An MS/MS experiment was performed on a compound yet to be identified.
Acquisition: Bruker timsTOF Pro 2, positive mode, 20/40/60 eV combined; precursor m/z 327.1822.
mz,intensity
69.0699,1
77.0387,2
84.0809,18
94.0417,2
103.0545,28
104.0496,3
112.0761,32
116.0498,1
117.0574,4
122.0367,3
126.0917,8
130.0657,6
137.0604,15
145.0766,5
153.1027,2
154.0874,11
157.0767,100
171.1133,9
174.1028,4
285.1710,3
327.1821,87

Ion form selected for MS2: [M+H]+. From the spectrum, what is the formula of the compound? C18H22N4O2. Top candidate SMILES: CC(=O)N1CCCC(C(=O)NCc2ncc(-c3ccccc3)[nH]2)C1.
